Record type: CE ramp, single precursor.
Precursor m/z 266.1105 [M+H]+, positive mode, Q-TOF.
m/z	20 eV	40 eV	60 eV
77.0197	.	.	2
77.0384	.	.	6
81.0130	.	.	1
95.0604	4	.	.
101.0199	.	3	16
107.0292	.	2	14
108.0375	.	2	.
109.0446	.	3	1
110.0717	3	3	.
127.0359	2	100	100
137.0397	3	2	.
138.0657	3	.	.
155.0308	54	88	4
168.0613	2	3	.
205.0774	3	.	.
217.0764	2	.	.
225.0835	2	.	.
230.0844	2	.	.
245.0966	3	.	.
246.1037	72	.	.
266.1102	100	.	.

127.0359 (C7H5F2+) becomes the base peak at high energy, while 266.1102 (C13H14F2N3O+) holds that role at low energy.
FORMULA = C13H13F2N3O
SMILES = CN(C(=O)c1cccc(C(F)F)c1)c1cnn(C)c1
